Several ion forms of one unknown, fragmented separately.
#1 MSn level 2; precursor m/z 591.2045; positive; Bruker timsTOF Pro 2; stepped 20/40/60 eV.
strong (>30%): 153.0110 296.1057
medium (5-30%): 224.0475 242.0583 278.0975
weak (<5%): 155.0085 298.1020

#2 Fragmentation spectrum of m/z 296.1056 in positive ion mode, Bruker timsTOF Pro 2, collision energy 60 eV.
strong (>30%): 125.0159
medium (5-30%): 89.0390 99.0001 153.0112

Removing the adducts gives 295.0986 from 591.2045 as [2M+H]+; 295.0983 from 296.1056 as [M+H]+.
Formula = C15H18ClNO3
Fragments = from the [2M+H]+ precursor, 296.1057 C15H19ClNO3+; 242.0583 C11H13ClNO3+; 224.0475 C11H11ClNO2+; 153.0110 C8H6ClO+
Smiles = Cc1cccc(C(=O)N(CCC(=O)O)CC2CC2)c1Cl
